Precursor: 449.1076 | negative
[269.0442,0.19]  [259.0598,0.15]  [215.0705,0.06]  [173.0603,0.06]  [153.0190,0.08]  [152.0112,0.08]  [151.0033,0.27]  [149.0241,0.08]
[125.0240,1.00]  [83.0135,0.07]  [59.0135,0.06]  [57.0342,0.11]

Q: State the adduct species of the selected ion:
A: [M-H]-
Q: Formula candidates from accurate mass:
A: C21H21F2N2O5P (-1.6 ppm), C21H22O11 (-3.0 ppm), C10H24ClF4N6O5P (-4.8 ppm); 164 CHNOPSFCl formulas within 5 ppm
Q: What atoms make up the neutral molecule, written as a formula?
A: C21H22O11
Q: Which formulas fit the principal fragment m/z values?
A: 269.0442 C15H9O5-; 259.0598 C14H11O5-; 153.0190 C7H5O4-; 152.0112 C7H4O4-; 151.0033 C7H3O4-; 149.0241 C8H5O3-; 125.0240 C6H5O3-; 57.0342 C3H5O-
Q: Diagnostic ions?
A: 59.0135 = acetate or sugar cross-ring ion
Q: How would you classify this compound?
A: Flavonoid glycosides
Q: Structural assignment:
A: O=C1c2c(OC3OC(CO)C(O)C(O)C3O)cc(O)cc2OC1(O)Cc1ccc(O)cc1
Q: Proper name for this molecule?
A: Hovetrichoside C
Q: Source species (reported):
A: Hovenia trichocarpa
Q: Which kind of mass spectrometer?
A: Orbitrap ID-X
Q: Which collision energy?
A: 60% (normalized)
